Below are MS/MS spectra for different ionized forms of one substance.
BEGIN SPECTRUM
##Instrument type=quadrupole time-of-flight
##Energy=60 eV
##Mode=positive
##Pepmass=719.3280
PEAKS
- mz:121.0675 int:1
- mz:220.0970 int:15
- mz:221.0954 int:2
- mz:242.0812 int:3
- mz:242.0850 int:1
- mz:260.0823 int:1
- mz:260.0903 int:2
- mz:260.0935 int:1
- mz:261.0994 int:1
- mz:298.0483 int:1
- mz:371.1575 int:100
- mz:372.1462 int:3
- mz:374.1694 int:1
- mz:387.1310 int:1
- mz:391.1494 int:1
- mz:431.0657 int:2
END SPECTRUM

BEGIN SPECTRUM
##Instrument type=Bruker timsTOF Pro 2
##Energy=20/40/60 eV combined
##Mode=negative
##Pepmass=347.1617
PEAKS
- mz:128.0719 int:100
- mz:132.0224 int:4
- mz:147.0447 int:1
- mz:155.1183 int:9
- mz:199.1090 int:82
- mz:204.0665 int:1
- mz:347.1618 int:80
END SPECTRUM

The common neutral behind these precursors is 348.1694 from 719.3280 as [2M+Na]+, 348.1690 from 347.1617 as [M-H]-.
- What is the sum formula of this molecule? C18H24N2O5
- Peak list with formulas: from the [2M+Na]+ precursor, 371.1575 C18H24N2NaO5+; 220.0970 C12H14NO3+
- Structure, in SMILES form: COc1ccccc1CC(=O)N(C)CC(=O)N1CCC(C(=O)O)CC1
